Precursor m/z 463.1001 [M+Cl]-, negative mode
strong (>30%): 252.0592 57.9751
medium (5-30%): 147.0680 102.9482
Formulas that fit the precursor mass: C24H20N4O2S (0.0 ppm), C13H25N4O10P (-0.3 ppm), C13H17FN10O6 (-2.2 ppm), C18H22ClF5N2O2 (+4.0 ppm), C17H24ClF3N2O5 (-4.4 ppm); 121 CHNOPSFCl formulas within 5 ppm
Which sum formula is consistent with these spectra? C24H20N4O2S
Proposed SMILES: CC(=O)Nc1ccc(C(=O)CSc2nnc(-c3ccccc3)n2-c2ccccc2)cc1
Identify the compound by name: N-(4-{[(4,5-diphenyl-4H-1,2,4-triazol-3-yl)sulfanyl]acetyl}phenyl)acetamide
Instrument: Orbitrap ID-X
Which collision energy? NCE 60
